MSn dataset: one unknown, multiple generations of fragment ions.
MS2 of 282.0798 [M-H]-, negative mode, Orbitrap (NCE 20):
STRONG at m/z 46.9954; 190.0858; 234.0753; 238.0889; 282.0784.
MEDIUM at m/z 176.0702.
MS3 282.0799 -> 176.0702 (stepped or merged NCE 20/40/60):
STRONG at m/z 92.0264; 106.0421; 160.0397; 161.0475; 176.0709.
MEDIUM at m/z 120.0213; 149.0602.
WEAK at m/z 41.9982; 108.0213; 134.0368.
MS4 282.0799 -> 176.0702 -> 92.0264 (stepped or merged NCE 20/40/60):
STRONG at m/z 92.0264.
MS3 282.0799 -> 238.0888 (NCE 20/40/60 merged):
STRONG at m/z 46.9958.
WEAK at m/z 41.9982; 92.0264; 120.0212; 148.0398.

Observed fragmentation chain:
C13H16NO4S- -(CO2)-> C12H16NO2S-
formula: C13H17NO4S
smiles: COc1ccc(C(=O)NC(CCSC)C(=O)O)cc1
name: 2-[(4-methoxyphenyl)formamido]-4-(methylsulfanyl)butanoic acid
